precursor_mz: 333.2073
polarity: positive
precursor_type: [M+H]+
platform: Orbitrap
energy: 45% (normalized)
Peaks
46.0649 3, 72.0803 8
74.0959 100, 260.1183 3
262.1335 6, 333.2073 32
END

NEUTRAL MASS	332.2001
FRAGMENTS	262.1335 C17H16N3+; 74.0959 C4H12N+; 72.0803 C4H10N+
FORMULA	C21H24N4
SMILES	CCN(C=Nc1nc2c(c(-c3ccccc3)c1C#N)CCCC2)CC
NAME	N'-(3-cyano-4-phenyl-5,6,7,8-tetrahydro-2-quinolinyl)-N,N-diethylimidoformamide
